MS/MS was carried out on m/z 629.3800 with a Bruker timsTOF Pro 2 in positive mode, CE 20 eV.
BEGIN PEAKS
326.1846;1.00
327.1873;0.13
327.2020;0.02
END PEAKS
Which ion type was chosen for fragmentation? [2M+Na]+. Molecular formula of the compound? C17H25N3O2. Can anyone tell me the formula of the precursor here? C34H50N6NaO4+. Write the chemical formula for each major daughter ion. 326.1846 C17H25N3NaO2+.
